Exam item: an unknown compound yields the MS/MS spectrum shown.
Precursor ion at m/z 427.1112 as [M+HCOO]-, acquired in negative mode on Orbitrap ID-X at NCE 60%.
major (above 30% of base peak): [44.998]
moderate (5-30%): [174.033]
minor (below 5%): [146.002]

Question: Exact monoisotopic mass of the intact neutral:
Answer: 382.1133
Question: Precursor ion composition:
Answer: C17H23N4O5S2-
Question: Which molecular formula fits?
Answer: C16H22N4O3S2
Question: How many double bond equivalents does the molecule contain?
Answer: 8
Question: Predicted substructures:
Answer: amide, sulfonamide, piperidine, thiophene, imidazole
Question: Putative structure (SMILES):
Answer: CCn1cnc(S(=O)(=O)N2CCC(C(=O)NCc3cccs3)CC2)c1
Question: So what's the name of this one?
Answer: 1-[(1-ETHYL-1H-IMIDAZOL-4-YL)SULFONYL]-N-[(THIOPHEN-2-YL)METHYL]PIPERIDINE-4-CARBOXAMIDE
